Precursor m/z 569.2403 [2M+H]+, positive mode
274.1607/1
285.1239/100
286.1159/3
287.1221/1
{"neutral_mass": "284.1161", "formula": "C16H16N2O3", "precursor_ion": "C32H33N4O6+", "instrument": "Bruker timsTOF Pro 2", "collision_energy": "20 eV", "ccs": "227.4"}
